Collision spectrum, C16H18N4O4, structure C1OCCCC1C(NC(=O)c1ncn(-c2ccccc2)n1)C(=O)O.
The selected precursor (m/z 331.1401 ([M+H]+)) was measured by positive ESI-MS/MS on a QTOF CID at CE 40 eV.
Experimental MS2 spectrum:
97.0655: 13 <C6H9O+>; 172.0512: 100 <C9H6N3O+>; 189.0782: 10 <C9H9N4O+>; 190.0609: 4 <C9H8N3O2+>; 201.0785: 3 <C10H9N4O+>; 285.1354: 4 <C15H17N4O2+>
